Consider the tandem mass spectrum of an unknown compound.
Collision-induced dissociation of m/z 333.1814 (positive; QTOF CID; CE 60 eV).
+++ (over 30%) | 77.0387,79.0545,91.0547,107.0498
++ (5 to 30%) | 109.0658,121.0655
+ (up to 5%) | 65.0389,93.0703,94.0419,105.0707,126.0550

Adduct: [M+H]+
Formula: C18H24N2O4
Smiles: CC(C)COc1ccccc1CNC(=O)CCN1C(=O)CCC1=O
